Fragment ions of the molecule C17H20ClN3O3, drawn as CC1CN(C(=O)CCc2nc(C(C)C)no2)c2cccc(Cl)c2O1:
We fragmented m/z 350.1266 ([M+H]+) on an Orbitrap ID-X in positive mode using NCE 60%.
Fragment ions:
Mass, I(rel)
41.038, 3
43.054, 3
54.034, 15
55.018, 100
72.044, 3
125.034, 9
154.005, 4
173.059, 3
182.036, 3
184.052, 3
